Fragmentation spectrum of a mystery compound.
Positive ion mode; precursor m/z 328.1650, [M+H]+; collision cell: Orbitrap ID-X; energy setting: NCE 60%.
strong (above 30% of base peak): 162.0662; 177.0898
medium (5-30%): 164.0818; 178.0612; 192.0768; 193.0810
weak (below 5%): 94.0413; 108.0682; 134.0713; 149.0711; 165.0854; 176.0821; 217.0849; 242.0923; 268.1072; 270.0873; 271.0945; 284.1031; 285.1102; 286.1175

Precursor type [M+H]+; M(neutral) = 328.1650 - 1.0073 = 327.1577 Da.
5 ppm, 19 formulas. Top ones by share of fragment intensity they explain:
C13H22ClN7O +0.9 ppm, 88%
C12H22N7O2P +1.4 ppm, 90%
C18H21N3O3 -1.7 ppm, 92%
C11H18FN9O2 +3.0 ppm, 89%
C11H21N9OS -3.8 ppm, 81%
Taking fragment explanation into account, C18H21N3O3 ranks highest (-1.7 ppm; RDBE 10).
MS2 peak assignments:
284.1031 C15H14N3O3+, loss of C3H8
192.0768 C9H10N3O2+, loss of C9H12O
178.0612 C8H8N3O2+, loss of C10H14O
177.0898 C9H11N3O+, loss of C9H11O2
176.0821 C9H10N3O+, loss of C9H12O2
164.0818 C8H10N3O+, loss of C10H12O2
162.0662 C8H8N3O+, loss of C10H14O2
Parts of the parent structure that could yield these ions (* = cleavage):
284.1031 *Oc1cccc(Oc2cc3c(cc2N)n(C)c(=O)n3C)c1
192.0768 *Oc1cc2c(cc1N)n(C)c(=O)n2C
177.0898 *c1cc2c(cc1N)n(C)c(=O)n2C
176.0821 *c1cc2c(cc1N)n(C)c(=O)n2C
In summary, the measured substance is CCCOc1cccc(Oc2cc3c(cc2N)n(C)c(=O)n3C)c1, of composition C18H21N3O3.
